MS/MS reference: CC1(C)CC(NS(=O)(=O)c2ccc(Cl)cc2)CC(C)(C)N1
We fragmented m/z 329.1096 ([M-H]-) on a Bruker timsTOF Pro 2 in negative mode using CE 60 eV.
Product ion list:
Large: 63.963 [O2S-] 111.001 [C6H4Cl-] 126.012 174.962 [C6H4ClO2S-] 189.974 [C6H5ClNO2S-] | Medium: 126.018 126.996 137.108 [C8H13N2-] 152.028 | Small: 64.972 [HO2S-] 96.082 [C6H10N-] 157.960 [C6H3ClOS-]
CCS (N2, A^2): 178.2
